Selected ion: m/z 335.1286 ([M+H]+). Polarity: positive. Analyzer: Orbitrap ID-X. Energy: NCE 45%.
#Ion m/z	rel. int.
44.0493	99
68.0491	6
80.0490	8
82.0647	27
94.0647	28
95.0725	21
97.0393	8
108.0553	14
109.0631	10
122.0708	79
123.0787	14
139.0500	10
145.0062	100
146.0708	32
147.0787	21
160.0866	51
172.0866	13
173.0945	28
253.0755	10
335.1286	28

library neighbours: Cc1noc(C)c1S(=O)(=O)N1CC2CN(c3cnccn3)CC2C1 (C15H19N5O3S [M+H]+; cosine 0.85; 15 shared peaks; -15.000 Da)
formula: C14H18N6O2S
precursor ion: C14H19N6O2S+
groups: sulfonamide, pyrrolidine, pyrazole
smiles: Cn1cc(S(=O)(=O)N2CC3CN(c4cnccn4)CC3C2)cn1
